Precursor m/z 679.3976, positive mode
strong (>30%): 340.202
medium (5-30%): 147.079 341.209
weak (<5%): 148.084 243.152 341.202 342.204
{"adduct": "[2M+H]+", "neutral_mass": "339.1947", "formula": "C20H25N3O2", "smiles": "Cc1nn(Cc2cccc3c2CCOC3)c(C)c1C1CCCC(=O)N1", "instrument": "Bruker timsTOF Pro 2", "collision_energy": "40 eV", "ccs": "256.7"}
